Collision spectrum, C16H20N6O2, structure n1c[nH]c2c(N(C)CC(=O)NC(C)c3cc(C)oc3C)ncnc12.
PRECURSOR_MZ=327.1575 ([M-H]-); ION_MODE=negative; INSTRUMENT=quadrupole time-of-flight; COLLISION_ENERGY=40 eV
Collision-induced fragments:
strong (>30%): 118.028 160.062 [C7H6N5-] 162.078 [C7H8N5-] 173.034
medium (5-30%): 145.039 146.047 [C6H4N5-] 147.054 148.062 [C6H6N5-]
Collision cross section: 174.9
